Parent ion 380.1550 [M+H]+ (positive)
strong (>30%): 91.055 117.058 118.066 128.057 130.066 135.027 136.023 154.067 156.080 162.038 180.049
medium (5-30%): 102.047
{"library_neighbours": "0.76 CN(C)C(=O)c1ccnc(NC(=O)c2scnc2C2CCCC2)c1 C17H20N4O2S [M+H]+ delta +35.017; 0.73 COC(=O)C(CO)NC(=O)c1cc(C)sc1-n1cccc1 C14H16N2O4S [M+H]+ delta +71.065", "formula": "C20H21N5OS", "precursor_ion": "C20H22N5OS+", "fragments": "180.049 C9H10NOS+, 162.038 C9H8NS+, 154.067 C8H12NS+, 136.023 C7H6NS+, 135.027 C8H7S+", "smiles": "O=C(c1scnc1C1CCCC1)N1CCc2c(nnn2-c2ccccc2)C1", "instrument": "Bruker timsTOF Pro 2", "collision_energy": "60 eV", "ccs": "193.5"}
